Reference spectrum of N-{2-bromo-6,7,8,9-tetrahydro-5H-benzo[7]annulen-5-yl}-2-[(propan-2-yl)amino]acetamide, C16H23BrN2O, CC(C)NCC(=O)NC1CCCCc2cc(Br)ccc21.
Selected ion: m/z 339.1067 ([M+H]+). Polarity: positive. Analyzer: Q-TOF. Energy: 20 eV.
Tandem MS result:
- > 30 %: 117.1028 [C5H13N2O+]	223.0122 [C11H12Br+]
- 5–30 %: 72.0816 [C4H10N+]	144.0938 [C11H12+]	339.1073 [C16H24BrN2O+]
- ≤ 5 %: 75.0563 [C2H7N2O+]
Ion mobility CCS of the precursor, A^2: 181.5
